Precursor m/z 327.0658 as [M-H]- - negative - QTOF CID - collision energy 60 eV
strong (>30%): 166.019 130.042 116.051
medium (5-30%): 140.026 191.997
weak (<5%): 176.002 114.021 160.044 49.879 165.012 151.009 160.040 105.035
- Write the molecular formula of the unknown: C16H13ClN4O2
- What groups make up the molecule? amide, benzene ring, pyrazole, aryl chloride
- Structure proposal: N(CC(=O)Nc1n[nH]c2c(Cl)cccc12)C(=O)c1ccccc1
